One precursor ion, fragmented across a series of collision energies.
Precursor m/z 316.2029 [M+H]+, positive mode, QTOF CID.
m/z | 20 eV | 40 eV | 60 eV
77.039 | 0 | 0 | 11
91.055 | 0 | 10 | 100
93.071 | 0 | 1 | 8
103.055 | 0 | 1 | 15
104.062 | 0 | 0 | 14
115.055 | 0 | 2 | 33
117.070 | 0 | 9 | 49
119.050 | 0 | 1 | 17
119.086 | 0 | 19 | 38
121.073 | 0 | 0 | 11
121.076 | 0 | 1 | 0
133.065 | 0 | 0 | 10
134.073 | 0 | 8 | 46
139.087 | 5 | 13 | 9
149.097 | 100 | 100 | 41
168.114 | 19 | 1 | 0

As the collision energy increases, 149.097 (C10H13O+) gives way to 91.055 (C7H7+) as the dominant ion.
{"formula": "C18H25N3O2", "smiles": "COc1ccc(C(C)NCC2CCOC2c2ncc[nH]2)cc1C"}
